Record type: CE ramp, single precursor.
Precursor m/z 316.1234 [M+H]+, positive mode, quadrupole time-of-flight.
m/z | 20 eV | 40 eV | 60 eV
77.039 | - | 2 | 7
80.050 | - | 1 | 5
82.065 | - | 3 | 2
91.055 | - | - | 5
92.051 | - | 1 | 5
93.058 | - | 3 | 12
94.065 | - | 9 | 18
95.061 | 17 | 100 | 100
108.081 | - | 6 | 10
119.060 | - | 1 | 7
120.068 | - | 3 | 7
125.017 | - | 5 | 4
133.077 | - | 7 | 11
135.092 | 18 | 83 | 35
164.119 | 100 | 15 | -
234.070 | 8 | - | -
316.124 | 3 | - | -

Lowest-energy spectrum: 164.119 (C9H14N3+) on top. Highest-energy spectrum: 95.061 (C5H7N2+) on top.
fragments	164.119 C9H14N3+; 135.092 C8H11N2+; 133.077 C8H9N2+; 108.081 C7H10N+; 95.061 C5H7N2+; 94.065 C6H8N+; 93.058 C6H7N+
formula	C15H17N5OS
smiles	Cn1cc(C2CCCN2Cc2nc(-c3ccsc3)no2)cn1
name	5-{[2-(1-methyl-1H-pyrazol-4-yl)pyrrolidin-1-yl]methyl}-3-(thiophen-3-yl)-1,2,4-oxadiazole
